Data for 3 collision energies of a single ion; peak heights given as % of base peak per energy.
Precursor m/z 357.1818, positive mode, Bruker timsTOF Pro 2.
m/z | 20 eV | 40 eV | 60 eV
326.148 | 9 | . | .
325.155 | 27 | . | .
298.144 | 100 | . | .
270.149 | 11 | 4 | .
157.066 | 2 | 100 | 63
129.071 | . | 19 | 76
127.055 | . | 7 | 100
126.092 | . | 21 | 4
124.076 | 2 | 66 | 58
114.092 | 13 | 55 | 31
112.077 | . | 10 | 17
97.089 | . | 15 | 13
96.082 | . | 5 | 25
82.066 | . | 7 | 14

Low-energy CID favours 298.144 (C18H20NO3+), whereas high-energy CID favours 127.055 (C10H7+).
- Ion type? [M+H]+
- For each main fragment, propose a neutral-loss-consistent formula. 325.155 C19H21N2O3+, 298.144 C18H20NO3+, 270.149 C17H20NO2+, 157.066 C11H9O+, 129.071 C10H9+, 127.055 C10H7+, 126.092 C7H12NO+, 124.076 C7H10NO+
- So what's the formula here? C20H24N2O4
- Can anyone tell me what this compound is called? 2-(methoxymethyl)-N-methyl-1-[2-(naphthalen-1-yloxy)acetyl]pyrrolidine-2-carboxamide
- Structure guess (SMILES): CNC(=O)C1(COC)CCCN1C(=O)COc1cccc2ccccc12
